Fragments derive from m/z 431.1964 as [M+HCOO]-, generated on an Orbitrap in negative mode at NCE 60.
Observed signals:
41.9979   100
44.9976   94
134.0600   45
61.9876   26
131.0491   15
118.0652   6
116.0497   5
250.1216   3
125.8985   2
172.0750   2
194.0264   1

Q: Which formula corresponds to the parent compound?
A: C25H26N2O2
Q: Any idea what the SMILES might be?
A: c1(CC(NC(=O)c2ccc(C)cc2)C(=O)NCc2ccc(C)cc2)ccccc1
